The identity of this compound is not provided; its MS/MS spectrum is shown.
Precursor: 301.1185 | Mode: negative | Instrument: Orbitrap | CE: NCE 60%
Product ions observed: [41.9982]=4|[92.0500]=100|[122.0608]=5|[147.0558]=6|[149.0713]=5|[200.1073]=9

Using [M-H]-, the arithmetic 301.1185 + 1.0073 gives 302.1258 Da for M.
Candidates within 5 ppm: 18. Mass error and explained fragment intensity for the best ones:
C11H19ClN6O2 -0.1 ppm, 100%
C10H19N6O3P +0.5 ppm, 100%
C16H18N2O4 -2.9 ppm, 100%
Equal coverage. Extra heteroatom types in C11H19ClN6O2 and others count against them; C16H18N2O4 stands (-2.9 ppm, RDBE 9).
Working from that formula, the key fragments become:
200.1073 C13H14NO-, loss of C3H3NO3
149.0713 C8H9N2O-, loss of C8H8O3
147.0558 C8H7N2O-, loss of C8H10O3
122.0608 C7H8NO-, loss of C9H9NO3
92.0500 C6H6N-, loss of C10H11NO4
The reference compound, O=C(O)CNC(=O)c1ccc(NC(=O)CC2C=CCC2)cc1, has the formula C16H18N2O4.
